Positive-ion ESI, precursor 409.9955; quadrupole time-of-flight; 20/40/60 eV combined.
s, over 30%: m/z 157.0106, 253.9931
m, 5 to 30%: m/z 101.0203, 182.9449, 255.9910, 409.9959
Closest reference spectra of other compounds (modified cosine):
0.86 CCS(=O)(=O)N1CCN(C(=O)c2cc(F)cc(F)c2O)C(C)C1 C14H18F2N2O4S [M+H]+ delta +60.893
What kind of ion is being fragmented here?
[M+H]+
How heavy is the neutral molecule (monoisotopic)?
408.9874
What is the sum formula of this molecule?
C16H10BrF2N3O3
What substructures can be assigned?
amide, phenol, benzene ring, aryl fluoride, aryl bromide
Output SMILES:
O=C(NCc1noc(-c2cccc(Br)c2)n1)c1c(O)cc(F)cc1F
